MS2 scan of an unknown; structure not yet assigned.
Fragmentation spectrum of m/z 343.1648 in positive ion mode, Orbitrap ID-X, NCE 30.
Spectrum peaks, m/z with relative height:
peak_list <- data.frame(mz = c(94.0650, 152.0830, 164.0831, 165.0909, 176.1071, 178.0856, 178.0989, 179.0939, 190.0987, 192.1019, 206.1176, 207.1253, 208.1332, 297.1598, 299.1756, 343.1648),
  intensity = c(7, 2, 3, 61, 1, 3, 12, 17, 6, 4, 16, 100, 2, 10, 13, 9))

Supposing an [M+H]+ ion, M works out to 343.1648 - 1.0073 = 342.1575 Da.
How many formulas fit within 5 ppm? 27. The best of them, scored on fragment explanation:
C9H20F2N8O4 -0.1 ppm, 99%
C19H22N2O4 -1.3 ppm, 99%
C12H22N8O2S -3.3 ppm, 99%
Result: C19H22N2O4 (-1.3 ppm, RDBE 10). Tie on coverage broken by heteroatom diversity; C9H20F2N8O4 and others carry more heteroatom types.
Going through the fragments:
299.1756 C18H23N2O2+, loss of carbon dioxide (CO2)
297.1598 C18H21N2O2+, loss of formic acid (or H2O + CO) (CH2O2)
207.1253 C12H17NO2+, loss of C7H6NO2
206.1176 C12H16NO2+, loss of C7H7NO2
179.0939 C10H13NO2+, loss of C9H10NO2
178.0989 C11H14O2+, loss of C8H9N2O2
165.0909 C10H13O2+, loss of C9H10N2O2
The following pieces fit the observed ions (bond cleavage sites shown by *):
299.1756 *C(c1cccnc1)N1CCc2cc(OC)c(OC)cc2CC1
297.1598 *C(c1cccnc1)N1CCc2cc(OC)c(OC)cc2CC1
207.1253 *N1CCc2cc(OC)c(OC)cc2CC1
206.1176 *N1CCc2cc(OC)c(OC)cc2CC1
Output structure c1c2c(cc(OC)c1OC)CCN(C(C(=O)O)c1cccnc1)CC2, formula C19H22N2O4.
